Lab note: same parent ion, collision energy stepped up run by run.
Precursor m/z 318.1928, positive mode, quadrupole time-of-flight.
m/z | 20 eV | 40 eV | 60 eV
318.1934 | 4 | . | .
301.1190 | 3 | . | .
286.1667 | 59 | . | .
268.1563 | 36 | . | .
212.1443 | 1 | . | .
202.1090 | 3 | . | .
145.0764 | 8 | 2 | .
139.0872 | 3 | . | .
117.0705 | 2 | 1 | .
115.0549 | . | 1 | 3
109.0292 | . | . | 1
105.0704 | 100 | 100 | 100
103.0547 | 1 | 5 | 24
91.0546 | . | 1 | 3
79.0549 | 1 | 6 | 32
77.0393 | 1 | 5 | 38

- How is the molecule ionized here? [M+H]+
- Note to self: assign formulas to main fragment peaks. 286.1667 C15H20N5O+, 268.1563 C15H18N5+, 105.0704 C8H9+, 103.0547 C8H7+, 79.0549 C6H7+, 77.0393 C6H5+
- Elemental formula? C16H23N5O2
- Annotated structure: COC1(CO)CCN(c2nnnn2Cc2cccc(C)c2)CC1
